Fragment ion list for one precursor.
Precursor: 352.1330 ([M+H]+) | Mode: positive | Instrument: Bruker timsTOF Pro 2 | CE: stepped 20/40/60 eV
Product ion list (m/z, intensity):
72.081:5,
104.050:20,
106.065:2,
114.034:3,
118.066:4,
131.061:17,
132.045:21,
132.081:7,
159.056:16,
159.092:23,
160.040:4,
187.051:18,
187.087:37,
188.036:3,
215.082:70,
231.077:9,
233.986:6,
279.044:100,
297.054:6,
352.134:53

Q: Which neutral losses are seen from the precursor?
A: C4H11N (diethylamine) to 279.044
Q: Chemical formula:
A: C16H21N3O4S
Q: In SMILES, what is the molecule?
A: CCNC(=O)c1cc(O)nc2ccc(S(=O)(=O)N(CC)CC)cc12
